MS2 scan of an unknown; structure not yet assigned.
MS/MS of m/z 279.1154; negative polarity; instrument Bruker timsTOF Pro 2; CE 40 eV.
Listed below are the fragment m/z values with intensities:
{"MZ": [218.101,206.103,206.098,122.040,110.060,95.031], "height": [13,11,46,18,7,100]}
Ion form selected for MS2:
[M-H]-
Which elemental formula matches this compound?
C14H17FN2O3
SMILES:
CC1OCCC1C(=O)NC(C(N)=O)c1ccc(F)cc1
